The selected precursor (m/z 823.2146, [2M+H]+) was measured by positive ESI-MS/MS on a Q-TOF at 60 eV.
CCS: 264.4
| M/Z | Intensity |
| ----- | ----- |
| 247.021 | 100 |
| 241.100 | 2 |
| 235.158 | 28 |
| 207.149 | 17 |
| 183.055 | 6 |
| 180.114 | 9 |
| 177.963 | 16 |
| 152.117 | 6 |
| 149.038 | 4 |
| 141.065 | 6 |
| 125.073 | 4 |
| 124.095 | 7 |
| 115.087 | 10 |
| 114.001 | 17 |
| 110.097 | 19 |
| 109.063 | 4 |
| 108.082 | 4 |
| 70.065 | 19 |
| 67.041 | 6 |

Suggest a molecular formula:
C16H21N5O4S2
Which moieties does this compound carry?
amide, sulfonamide, pyrrolidine, thiazole, alkyne
SMILES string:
C#CCCC1(CCNC(=O)C2CCCN2S(=O)(=O)c2sc(=O)[nH]c2C)N=N1
